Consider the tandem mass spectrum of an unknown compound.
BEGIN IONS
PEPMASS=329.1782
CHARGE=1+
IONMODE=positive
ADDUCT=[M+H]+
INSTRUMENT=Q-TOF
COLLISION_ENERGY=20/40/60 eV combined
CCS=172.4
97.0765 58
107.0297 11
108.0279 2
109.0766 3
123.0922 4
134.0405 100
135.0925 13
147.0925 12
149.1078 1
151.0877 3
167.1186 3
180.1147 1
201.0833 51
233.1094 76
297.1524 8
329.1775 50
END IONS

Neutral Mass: 328.1699
Precursor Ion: C18H22FN4O+
Fragments: 233.1094 C13H14FN2O+, 134.0405 C8H5FN+, 97.0765 C5H9N2+
Formula: C18H21FN4O
Rdbe: 10
Groups: methoxy; tertiary amine; nitrile; benzene ring; pyrrolidine; imidazole; aryl fluoride
Smiles: COC1CC(c2nc(C)c(C)[nH]2)N(Cc2cccc(C#N)c2F)C1
